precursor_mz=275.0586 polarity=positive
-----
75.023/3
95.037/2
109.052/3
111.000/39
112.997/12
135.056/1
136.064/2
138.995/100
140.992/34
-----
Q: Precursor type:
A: [M+H]+
Q: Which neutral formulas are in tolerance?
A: C11H14O6S (+0.8 ppm), C14H11ClN2O2 (+1.5 ppm), C8H15FO7S (-3.4 ppm), C11H15Cl2F3 (+3.8 ppm), C6H16Cl2N6S (-7.7 ppm); 45 CHNOPSFCl formulas within 10 ppm
Q: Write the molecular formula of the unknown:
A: C14H11ClN2O2
Q: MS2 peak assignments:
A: 138.995 C7H4ClO+, 111.000 C6H4Cl+, 75.023 C6H3+
Q: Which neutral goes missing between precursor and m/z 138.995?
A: C7H8N2O
Q: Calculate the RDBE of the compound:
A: 10
Q: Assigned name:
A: 1-(2-chlorobenzoyl)-1H,2H,3H-pyrido[2,3-b][1,4]oxazine
Q: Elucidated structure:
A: c1ccnc2c1N(C(=O)c1ccccc1Cl)CCO2
Q: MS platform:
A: Bruker timsTOF Pro 2
Q: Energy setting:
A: 40 eV
Q: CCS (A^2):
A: 156.1
